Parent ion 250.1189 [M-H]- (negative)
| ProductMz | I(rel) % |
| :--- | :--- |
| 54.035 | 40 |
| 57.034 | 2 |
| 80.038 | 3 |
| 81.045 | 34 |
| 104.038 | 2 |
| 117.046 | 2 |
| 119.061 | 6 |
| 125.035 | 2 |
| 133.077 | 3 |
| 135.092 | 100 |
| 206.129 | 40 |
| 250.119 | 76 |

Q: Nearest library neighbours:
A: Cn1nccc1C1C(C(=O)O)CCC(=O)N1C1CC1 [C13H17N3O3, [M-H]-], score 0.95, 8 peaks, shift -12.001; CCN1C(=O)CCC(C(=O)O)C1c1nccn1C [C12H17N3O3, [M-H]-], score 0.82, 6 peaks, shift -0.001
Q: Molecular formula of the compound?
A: C12H17N3O3
Q: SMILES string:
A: CCN1C(=O)CCC(C(=O)O)C1c1ccnn1C
Q: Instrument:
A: Orbitrap ID-X, MSn scans merged into one pseudo-MS2
Q: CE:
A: NCE 20/30/40/60 merged
